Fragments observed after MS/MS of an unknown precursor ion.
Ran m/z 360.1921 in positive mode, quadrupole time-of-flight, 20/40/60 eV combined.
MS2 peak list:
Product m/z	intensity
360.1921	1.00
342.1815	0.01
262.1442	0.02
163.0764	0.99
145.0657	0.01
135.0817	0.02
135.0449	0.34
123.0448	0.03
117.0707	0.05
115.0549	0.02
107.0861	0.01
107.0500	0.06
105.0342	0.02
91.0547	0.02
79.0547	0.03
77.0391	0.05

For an [M+H]+ ion, the uncharged species has mass 360.1921 - 1.0073 = 359.1848 Da.
Even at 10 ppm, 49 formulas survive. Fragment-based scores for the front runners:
C19H25N3O4 +0.9 ppm, 100%
C17H27F2N3OS +1.5 ppm, 100%
C13H26N7O3P +3.8 ppm, 100%
C12H22FN9O3 +5.2 ppm, 100%
C17H24F3N3O2 +7.7 ppm, 100%
Tied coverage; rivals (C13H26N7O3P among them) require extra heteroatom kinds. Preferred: C19H25N3O4, +0.9 ppm, RDBE 9.
The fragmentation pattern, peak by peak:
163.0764 C10H11O2+, loss of C9H15N3O2
135.0449 C8H7O2+, loss of C11H19N3O2
123.0448 C7H7O2+, loss of C12H19N3O2
117.0707 C9H9+, loss of C10H17N3O4
107.0500 C7H7O+, loss of C12H19N3O3
79.0547 C6H7+, loss of C13H19N3O4
77.0391 C6H5+, loss of C13H21N3O4; phenyl
Substructures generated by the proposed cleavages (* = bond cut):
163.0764 *Cc1cccc2c1OCCCO2
The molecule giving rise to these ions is Cc1noc(CC2(O)CCCN(Cc3cccc4c3OCCCO4)C2)n1 (C19H25N3O4).
